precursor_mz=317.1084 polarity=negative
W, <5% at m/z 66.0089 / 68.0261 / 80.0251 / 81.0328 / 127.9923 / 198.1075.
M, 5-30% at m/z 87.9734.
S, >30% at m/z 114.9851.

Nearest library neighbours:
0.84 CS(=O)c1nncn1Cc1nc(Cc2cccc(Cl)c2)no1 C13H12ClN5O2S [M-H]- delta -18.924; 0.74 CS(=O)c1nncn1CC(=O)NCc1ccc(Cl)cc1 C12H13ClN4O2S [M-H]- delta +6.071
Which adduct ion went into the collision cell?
[M-H]-
Formulas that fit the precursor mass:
C9H24Cl2N6S (-1.1 ppm), C15H18N4O2S (+2.0 ppm), C12H22ClF3N2S (+3.9 ppm), C7H23ClN8S2 (-5.9 ppm), C9H23ClN4O4S (+8.9 ppm); 58 CHNOPSFCl formulas within 10 ppm
What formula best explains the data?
C15H18N4O2S
Label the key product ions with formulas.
81.0328 C5H5O-, 66.0089 C2N3-
Deduced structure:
CS(=O)c1nncn1CC(=O)NC(c1ccccc1)C1CC1
What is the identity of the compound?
N-[cyclopropyl(phenyl)methyl]-2-(3-methanesulfinyl-4H-1,2,4-triazol-4-yl)acetamide
MS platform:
Bruker timsTOF Pro 2
CE:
60 eV
CCS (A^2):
180.5
